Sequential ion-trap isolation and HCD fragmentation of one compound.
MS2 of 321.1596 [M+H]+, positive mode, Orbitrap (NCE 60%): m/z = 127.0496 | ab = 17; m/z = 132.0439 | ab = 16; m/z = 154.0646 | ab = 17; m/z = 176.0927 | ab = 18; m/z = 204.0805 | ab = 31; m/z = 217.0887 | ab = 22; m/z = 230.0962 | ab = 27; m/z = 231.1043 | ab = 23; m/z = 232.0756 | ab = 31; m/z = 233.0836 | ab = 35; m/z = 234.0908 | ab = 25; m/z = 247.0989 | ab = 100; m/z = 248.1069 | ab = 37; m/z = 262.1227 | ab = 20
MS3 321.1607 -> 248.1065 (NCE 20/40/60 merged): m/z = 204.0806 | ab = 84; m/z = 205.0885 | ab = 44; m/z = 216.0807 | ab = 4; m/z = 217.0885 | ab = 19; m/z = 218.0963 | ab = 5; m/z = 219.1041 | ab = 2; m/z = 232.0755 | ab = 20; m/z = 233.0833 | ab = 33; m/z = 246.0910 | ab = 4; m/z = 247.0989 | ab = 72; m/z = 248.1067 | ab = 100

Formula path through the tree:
C20H21N2O2+ -(C3H7NO)-> C17H14NO+
Question: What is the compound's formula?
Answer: C20H20N2O2
Question: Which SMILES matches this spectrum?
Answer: COc1cccc(-c2[nH]c3ccccc3c2C2CCC(=O)N2C)c1
